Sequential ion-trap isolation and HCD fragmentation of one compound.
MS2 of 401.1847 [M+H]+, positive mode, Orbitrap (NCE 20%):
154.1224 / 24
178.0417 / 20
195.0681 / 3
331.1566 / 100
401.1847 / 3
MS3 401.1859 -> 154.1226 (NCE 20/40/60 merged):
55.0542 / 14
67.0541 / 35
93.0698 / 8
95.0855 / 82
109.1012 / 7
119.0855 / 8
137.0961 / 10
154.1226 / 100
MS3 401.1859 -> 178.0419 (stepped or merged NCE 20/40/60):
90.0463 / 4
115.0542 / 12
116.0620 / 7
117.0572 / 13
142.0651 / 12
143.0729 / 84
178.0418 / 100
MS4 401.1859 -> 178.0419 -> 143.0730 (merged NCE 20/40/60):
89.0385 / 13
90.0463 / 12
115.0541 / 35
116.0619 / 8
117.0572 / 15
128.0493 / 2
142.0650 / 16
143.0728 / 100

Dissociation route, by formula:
C20H26ClN6O+ -(C11H10ClN5)-> C9H16NO+
C20H26ClN6O+ -(C10H17N5O)-> C10H9ClN+ -(Cl)-> C10H9N+
Formula: C20H25ClN6O
Smiles: O=C(CC1(Cn2cnnn2)CCCCC1)NCCc1c[nH]c2ccc(Cl)cc12
